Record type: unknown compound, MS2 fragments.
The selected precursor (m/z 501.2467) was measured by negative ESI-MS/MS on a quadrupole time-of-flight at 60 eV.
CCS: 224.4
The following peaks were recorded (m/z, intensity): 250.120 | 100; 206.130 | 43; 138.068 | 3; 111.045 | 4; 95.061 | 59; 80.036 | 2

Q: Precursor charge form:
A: [2M-H]-
Q: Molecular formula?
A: C12H17N3O3
Q: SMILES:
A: C1CCCC1(NC(=O)c1cnn(C)c1C)C(=O)O
Q: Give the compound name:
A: 1-(1,5-dimethyl-1H-pyrazole-4-amido)cyclopentane-1-carboxylic acid
